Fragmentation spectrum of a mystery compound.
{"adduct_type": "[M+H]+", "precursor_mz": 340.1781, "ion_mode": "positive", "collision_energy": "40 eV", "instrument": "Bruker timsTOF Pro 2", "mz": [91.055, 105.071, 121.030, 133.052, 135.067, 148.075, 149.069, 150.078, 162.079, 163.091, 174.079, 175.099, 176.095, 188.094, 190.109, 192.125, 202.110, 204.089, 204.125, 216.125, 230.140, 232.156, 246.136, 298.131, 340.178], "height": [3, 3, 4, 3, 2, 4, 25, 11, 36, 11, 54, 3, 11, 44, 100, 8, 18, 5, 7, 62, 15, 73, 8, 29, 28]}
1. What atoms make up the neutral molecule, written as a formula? C18H21N5O2
2. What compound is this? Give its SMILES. CCCN(CC1COc2ccccc2O1)c1ncnc2c1ncn2C
